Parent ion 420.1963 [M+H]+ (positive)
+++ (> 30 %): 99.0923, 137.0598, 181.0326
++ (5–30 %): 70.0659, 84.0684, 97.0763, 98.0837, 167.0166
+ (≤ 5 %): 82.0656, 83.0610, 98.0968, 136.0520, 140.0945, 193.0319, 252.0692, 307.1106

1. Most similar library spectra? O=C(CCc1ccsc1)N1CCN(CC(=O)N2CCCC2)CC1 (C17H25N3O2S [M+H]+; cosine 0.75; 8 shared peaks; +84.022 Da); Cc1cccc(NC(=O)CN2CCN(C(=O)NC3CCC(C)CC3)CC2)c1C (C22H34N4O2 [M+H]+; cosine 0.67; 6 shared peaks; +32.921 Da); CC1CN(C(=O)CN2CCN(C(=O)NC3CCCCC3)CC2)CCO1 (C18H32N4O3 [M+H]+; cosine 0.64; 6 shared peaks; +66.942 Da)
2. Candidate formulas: C26H26FNO3 (-1.5 ppm), C21H29N3O4S (+2.7 ppm), C18H33ClF3NO2S (+4.2 ppm), C18H33N3O4S2 (-5.3 ppm), C16H29F4N3O3S (+5.8 ppm); 119 CHNOPSFCl formulas within 10 ppm
3. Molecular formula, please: C21H29N3O4S
4. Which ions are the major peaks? 181.0326 C9H9O2S+; 167.0166 C8H7O2S+; 137.0598 C8H9O2+; 99.0923 C5H11N2+; 98.0837 C5H10N2+; 97.0763 C5H9N2+; 84.0684 C4H8N2+; 70.0659 C4H8N+
5. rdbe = 9
6. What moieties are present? amide; tertiary amine; thioether; benzene ring; piperidine; piperazine
7. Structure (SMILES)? O=C(CSc1ccc2c(c1)OCCO2)N1CCN(CC(=O)N2CCCCC2)CC1
8. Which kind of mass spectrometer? Bruker timsTOF Pro 2
9. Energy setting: 60 eV
10. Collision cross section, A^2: 201.3
